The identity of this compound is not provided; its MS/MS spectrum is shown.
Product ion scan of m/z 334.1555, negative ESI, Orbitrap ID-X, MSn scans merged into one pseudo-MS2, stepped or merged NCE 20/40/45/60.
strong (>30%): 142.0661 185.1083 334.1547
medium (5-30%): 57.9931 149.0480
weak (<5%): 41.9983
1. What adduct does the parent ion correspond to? [M-H]-
2. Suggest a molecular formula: C20H21N3O2
3. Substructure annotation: amide; tertiary amine; benzene ring; indole
4. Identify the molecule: Tubastatin A
5. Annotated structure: CN1CCc2c(c3ccccc3n2Cc2ccc(C(=O)NO)cc2)C1
